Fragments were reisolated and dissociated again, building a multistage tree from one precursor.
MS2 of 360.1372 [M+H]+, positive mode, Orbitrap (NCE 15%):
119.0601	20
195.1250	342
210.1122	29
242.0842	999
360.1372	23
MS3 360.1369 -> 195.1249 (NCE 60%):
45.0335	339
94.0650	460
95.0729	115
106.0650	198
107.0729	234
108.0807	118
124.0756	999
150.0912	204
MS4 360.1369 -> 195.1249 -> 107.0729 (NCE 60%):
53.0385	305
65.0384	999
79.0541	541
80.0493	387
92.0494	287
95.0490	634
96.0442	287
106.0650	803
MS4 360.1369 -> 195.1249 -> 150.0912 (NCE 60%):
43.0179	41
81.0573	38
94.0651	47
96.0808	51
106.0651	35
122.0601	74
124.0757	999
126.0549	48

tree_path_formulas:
C18H22N3O3S+ -(C7H5N2OS)-> C11H17NO2+ -(C4H8O2)-> C7H9N+
C18H22N3O3S+ -(C7H5N2OS)-> C11H17NO2+ -(C2H5O)-> C9H12NO+
1. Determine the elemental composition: C18H21N3O3S
2. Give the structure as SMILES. COCCCOc1ccnc(C[S+]([O-])c2nc3ccccc3[nH]2)c1C
3. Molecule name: Rabeprazole
